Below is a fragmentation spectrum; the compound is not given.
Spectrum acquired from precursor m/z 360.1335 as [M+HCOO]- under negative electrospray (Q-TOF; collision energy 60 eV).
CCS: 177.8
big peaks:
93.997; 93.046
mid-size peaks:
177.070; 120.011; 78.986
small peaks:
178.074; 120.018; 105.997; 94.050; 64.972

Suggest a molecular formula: C12H21N5O3S. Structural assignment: CC(NC(=O)N1CCCN(S(C)(=O)=O)CC1)c1cn[nH]c1.
